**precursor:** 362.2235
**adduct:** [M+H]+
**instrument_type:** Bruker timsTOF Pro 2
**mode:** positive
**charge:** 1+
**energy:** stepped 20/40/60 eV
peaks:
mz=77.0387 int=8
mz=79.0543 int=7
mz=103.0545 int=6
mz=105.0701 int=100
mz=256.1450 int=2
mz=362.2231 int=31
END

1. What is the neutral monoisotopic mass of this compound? 361.2154
2. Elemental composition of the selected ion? C23H28N3O+
3. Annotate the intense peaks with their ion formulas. 105.0701 C8H9+; 103.0545 C8H7+; 79.0543 C6H7+; 77.0387 C6H5+
4. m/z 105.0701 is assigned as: C8H9+
5. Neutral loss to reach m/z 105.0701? C15H19N3O
6. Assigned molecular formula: C23H27N3O
7. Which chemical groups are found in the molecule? amide; tertiary amine; nitrile; benzene ring
8. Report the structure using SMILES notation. Cc1ccccc1CN1CCCN(C(=O)CCc2ccc(C#N)cc2)CC1
